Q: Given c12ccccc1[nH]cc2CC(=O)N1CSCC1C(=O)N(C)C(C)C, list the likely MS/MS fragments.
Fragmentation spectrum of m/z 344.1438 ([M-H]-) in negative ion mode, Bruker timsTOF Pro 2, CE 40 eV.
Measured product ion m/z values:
>30%: [126.0436, 128.0504 [C9H6N-], 130.0661 [C9H8N-], 141.1032 [C7H13N2O-], 169.0984 [C8H13N2O2-], 298.1562 [C17H20N3O2-]]
5-30%: [156.0456 [C10H6NO-], 197.0720 [C12H9N2O-]]
CCS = 176.5
